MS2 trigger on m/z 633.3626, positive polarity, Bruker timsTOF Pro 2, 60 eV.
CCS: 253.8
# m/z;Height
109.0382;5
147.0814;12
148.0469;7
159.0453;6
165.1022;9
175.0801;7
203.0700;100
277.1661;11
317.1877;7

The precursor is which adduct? [2M+H]+. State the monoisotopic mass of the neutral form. 316.1787. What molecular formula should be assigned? C18H24N2O3. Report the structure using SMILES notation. CC1CN(C(=O)C2CC2c2ccc3c(c2)OCCO3)CC(C)N1.
